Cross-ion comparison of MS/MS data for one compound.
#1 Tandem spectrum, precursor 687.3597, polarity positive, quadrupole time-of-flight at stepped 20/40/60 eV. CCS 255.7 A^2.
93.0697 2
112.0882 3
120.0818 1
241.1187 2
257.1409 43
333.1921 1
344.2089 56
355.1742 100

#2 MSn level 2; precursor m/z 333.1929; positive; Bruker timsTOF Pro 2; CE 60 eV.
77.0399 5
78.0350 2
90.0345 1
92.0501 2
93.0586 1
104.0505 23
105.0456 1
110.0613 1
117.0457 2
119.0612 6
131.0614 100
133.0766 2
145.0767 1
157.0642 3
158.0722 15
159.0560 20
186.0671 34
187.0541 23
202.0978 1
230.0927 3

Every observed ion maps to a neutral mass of 332.1852 from 687.3597 as [2M+Na]+, 332.1856 from 333.1929 as [M+H]+.
1. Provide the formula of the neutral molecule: C17H24N4O3
2. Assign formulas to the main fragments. from the [M+H]+ precursor, 186.0671 C10H8N3O+, 159.0560 C9H7N2O+, 158.0722 C9H8N3+, 131.0614 C8H7N2+, 119.0612 C7H7N2+
3. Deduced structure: COCCN(CCN(C)C)C(=O)c1coc(-c2ccnc(C)c2)n1
4. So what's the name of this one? N-[2-(dimethylamino)ethyl]-N-(2-methoxyethyl)-2-(2-methylpyridin-4-yl)-1,3-oxazole-4-carboxamide
